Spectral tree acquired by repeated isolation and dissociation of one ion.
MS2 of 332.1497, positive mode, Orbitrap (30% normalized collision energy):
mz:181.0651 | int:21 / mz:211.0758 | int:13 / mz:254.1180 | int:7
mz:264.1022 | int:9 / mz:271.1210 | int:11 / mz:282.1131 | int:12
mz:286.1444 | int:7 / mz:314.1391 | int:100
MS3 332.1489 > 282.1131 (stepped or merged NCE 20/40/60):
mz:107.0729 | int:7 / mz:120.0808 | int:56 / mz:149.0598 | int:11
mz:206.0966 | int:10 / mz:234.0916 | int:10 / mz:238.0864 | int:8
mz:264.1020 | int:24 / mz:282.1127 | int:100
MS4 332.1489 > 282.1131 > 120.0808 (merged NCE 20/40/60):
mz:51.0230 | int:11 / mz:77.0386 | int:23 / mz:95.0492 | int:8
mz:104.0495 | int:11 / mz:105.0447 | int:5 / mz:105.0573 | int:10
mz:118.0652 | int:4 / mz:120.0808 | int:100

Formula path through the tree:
C18H22NO5+ -(CH6O2)-> C17H16NO3+ -(C9H6O3)-> C8H10N+
Which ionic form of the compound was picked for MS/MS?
[M+H]+
Formula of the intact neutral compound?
C18H21NO5
So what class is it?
Amaryllidaceae alkaloids / Tazettine-type amaryllidaceae alkaloids
From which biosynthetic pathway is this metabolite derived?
Alkaloids > Tyrosine alkaloids
Known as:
Tazettine
Structure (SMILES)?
COC1C=CC23c4cc5c(cc4COC2(O)CN(C)C3C1)OCO5
